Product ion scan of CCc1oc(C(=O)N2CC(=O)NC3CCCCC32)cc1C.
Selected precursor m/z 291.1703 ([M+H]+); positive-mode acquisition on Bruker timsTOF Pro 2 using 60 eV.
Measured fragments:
Major: [79.0542 [C6H7+], 81.0698 [C6H9+], 137.0602 [C8H9O2+]]
Moderate: [66.0464 [C5H6+], 77.0386 [C6H5+], 94.0415 [C6H6O+], 122.0369 [C7H6O2+]]
Minor: [98.0965 [C6H12N+]]
Collision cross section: 172.6
